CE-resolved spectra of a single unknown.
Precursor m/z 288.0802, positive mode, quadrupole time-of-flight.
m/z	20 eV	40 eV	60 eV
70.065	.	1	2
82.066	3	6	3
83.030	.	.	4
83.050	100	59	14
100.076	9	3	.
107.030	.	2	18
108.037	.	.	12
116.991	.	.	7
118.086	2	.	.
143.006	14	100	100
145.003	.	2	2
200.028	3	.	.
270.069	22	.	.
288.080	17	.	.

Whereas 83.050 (C5H7O+) is the most intense fragment under gentle conditions, 143.006 (C7H5ClF+) prevails under harsh ones.
{"adduct": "[M+H]+", "formula": "C13H15ClFNO3", "smiles": "O=C(Cc1c(F)cccc1Cl)NCC1(O)CCOC1", "name": "2-(2-chloro-6-fluorophenyl)-N-[(3-hydroxyoxolan-3-yl)methyl]acetamide"}
